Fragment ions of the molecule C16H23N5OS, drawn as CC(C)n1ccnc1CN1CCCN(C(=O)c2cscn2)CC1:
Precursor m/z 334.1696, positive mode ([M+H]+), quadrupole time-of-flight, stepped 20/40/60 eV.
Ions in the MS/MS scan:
{81.0450, 64} [C4H5N2+]
{83.9903, 2} [C3H2NS+]
{111.9856, 40} [C4H2NOS+]
{123.0920, 78} [C7H11N2+]
{141.0119, 4} [C5H5N2OS+]
{169.0433, 9} [C7H9N2OS+]
{181.0435, 77} [C8H9N2OS+]
{183.0401, 5}
{224.0854, 23} [C10H14N3OS+]
{334.1704, 100} [C16H24N5OS+]
